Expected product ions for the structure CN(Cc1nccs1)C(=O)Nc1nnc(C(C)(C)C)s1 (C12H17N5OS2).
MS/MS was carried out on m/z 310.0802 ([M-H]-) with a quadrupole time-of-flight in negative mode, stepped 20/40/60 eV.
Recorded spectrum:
abundant [>30%]: 116.054 / 194.027 / 195.035 [C7H7N4OS-] / 310.081 [C12H16N5OS2-] | less abundant [5-30%]: 83.992 [C3H2NS-] / 168.023 [C6H6N3OS-] / 180.011 / 184.000 / 193.019 | low abundance [<5%]: 127.033 [C5H7N2S-] / 137.005 / 142.008 [C4H4N3OS-] / 150.012 [C6H4N3S-] / 152.028 [C6H6N3S-] / 161.046 / 179.003 / 227.007 / 276.093 / 277.100
